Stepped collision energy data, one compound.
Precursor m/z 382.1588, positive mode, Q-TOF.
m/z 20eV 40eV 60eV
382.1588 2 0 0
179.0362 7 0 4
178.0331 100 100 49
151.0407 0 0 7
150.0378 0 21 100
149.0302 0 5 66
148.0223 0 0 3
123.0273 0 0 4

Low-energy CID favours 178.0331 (C9H8NOS+), whereas high-energy CID favours 150.0378 (C8H8NS+).
adduct: [M+H]+
fragments: 178.0331 C9H8NOS+, 150.0378 C8H8NS+, 149.0302 C8H7NS+
formula: C21H23N3O2S
smiles: Cn1c(=O)sc2cc(CN3CCN(C(=O)Cc4ccccc4)CC3)ccc21
